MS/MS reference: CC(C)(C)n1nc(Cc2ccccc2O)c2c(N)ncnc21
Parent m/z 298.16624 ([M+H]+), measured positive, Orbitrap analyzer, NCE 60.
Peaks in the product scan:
ion at 57.04451, 5 / ion at 93.04443, 2 / ion at 107.04890, 6 = C7H7O+ / ion at 121.05065, 2 / ion at 136.06160, 4 = C5H6N5+ / ion at 148.06165, 100 = C6H6N5+ / ion at 149.06950, 9 = C6H7N5+ / ion at 242.10414, 10 = C12H12N5O+
